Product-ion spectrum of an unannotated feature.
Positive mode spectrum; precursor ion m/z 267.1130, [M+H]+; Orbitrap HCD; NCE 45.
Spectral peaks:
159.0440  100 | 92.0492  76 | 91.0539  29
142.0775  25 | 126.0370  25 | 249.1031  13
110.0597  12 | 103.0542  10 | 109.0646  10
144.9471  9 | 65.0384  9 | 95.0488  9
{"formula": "C16H14N2O2", "smiles": "Cc1cccc2cc(C(=O)NCc3cccnc3)oc12"}
